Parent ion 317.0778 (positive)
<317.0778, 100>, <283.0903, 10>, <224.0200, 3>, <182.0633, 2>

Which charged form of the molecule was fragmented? [M+H]+. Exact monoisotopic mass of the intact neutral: 316.0704. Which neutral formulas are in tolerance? C16H16N2OS2 (+0.4 ppm), C15H18ClFO2S (+1.6 ppm), C12H19ClF2O3S (-2.0 ppm), C11H11F3N6S (-4.0 ppm), C14H21O2PS2 (-4.9 ppm); 35 CHNOPSFCl formulas within 5 ppm. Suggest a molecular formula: C16H16N2OS2. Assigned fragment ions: 224.0200 C10H10NOS2+. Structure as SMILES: CC(C)Cc1csc2[nH]c(=S)n(-c3ccccc3)c(=O)c12. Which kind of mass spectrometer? Orbitrap ID-X. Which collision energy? 20% (normalized).
